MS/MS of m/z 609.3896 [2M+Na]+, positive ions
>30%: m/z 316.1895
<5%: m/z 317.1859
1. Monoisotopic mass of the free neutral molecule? 293.1991
2. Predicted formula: C17H27NO3
3. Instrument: Bruker timsTOF Pro 2
4. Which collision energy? 40 eV
5. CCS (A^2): 247.4
